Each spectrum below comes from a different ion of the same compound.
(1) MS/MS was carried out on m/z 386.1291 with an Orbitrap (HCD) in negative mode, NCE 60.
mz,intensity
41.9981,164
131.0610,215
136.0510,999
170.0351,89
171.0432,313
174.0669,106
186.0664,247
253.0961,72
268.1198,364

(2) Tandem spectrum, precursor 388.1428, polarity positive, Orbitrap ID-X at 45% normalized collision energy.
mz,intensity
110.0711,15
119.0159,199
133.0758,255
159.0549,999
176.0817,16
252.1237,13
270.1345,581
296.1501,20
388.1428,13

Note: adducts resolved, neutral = 387.1364 from 386.1291 as [M-H]-; 387.1355 from 388.1428 as [M+H]+.
Formula: C18H21N5O3S
Fragments: from the [M+H]+ precursor, 270.1345 C14H16N5O+; 133.0758 C8H9N2+; 119.0159 C4H7O2S+
Smiles: n1(C)cnc2cc(C(=O)Nc3c(C)nn(C4CCS(=O)(=O)C4)c3C)ccc21
